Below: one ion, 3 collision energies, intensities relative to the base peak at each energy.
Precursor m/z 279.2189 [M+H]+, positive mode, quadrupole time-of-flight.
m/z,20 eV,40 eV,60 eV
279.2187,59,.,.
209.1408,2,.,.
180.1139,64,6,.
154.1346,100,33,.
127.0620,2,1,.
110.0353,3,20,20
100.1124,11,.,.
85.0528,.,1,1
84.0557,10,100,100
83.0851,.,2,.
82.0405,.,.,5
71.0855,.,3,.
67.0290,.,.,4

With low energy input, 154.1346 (C8H16N3+) is the prominent product ion; with high energy input, 84.0557 (C3H6N3+) is.
FRAGMENTS: 180.1139 C9H14N3O+, 154.1346 C8H16N3+, 110.0353 C4H4N3O+, 100.1124 C6H14N+, 84.0557 C3H6N3+
FORMULA: C15H26N4O
SMILES: CC(C)CCn1nccc1NC(=O)NC1CCCCC1
